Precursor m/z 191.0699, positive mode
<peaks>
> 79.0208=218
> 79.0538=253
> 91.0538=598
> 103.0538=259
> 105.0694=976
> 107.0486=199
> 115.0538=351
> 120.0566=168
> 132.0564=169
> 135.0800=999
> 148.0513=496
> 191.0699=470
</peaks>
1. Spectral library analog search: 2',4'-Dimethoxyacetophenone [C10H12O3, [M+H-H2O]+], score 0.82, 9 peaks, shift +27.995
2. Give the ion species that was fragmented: [M+H]+
3. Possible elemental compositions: C9H12F2S (-0.8 ppm), C11H10O3 (-2.0 ppm), C6H11ClN4O (+2.6 ppm), C5H11N4O2P (+3.5 ppm), C6H10F4O2 (+4.9 ppm)
4. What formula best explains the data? C11H10O3
5. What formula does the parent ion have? C11H11O3+
6. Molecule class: Phenylpropanoids and polyketides / Coumarins and derivatives
7. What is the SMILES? COc1ccc2oc(=O)cc(C)c2c1
8. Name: 6-Methoxy-4-methylcoumarin
9. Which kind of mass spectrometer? Orbitrap ID-X
10. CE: NCE 45
